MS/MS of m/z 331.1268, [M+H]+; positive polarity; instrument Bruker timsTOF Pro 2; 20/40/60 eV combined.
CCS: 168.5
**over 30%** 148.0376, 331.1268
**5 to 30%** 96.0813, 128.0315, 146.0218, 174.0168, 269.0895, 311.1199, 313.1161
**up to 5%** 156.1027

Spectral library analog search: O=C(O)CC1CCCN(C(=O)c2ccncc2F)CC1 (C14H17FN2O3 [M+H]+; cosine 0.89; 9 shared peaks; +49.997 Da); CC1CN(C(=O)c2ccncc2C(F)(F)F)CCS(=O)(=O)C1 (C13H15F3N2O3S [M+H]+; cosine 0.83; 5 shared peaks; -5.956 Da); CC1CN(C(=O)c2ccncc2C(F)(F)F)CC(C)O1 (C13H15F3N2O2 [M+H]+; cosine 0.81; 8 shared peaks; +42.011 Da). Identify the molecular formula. C15H17F3N2O3. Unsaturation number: 7. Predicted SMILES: C(CC(=O)O)C1CCCN(C(=O)c2ccncc2C(F)(F)F)C1.
